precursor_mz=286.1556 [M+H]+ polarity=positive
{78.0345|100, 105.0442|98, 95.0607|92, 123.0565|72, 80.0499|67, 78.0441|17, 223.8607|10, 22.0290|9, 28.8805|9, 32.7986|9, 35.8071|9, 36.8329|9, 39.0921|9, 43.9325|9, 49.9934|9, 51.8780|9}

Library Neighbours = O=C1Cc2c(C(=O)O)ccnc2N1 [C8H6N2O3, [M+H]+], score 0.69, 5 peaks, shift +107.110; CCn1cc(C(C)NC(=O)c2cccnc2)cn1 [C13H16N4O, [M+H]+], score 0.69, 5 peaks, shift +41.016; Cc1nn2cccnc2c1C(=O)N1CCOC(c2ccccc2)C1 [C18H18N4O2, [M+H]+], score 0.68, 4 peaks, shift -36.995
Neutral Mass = 285.1477
Formula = C16H19N3O2
Smiles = Cc1ccc(=O)n(CC(=O)Nc2ccc(C(C)C)cc2)n1
Name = 2-(3-methyl-6-oxo-1,6-dihydropyridazin-1-yl)-N-[4-(propan-2-yl)phenyl]acetamide
Instrument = Bruker timsTOF Pro 2
Collision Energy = 60 eV
Ccs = 247.7
